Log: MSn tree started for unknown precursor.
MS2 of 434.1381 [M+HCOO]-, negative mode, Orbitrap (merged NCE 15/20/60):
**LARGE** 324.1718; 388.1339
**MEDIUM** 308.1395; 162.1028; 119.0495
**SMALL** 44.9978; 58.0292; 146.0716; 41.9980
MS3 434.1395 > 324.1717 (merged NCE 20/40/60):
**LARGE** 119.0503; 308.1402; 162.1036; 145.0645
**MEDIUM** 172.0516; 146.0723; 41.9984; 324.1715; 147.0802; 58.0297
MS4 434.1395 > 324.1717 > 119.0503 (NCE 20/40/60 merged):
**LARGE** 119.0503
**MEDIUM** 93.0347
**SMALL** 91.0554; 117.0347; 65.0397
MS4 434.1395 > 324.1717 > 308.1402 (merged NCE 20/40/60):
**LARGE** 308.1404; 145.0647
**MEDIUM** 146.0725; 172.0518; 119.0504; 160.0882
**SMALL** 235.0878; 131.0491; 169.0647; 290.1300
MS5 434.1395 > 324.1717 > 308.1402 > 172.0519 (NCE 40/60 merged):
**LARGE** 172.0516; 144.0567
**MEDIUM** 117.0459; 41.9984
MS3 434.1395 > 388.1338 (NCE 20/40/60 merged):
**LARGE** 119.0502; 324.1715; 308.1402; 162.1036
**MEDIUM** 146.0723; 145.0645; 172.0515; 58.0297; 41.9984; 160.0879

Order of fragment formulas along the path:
C20H24N3O6S- -(CH2O4S)-> C19H22N3O2- -(C11H15N3O)-> C8H7O-
C20H24N3O6S- -(CH2O4S)-> C19H22N3O2- -(CH4)-> C18H18N3O2-
C20H24N3O6S- -(CH2O2)-> C19H22N3O4S-
Neutral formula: C19H23N3O4S
Output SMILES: COc1ccc(CCC(=O)Nc2cc3c(cc2C)N(C)S(=O)(=O)N3C)cc1
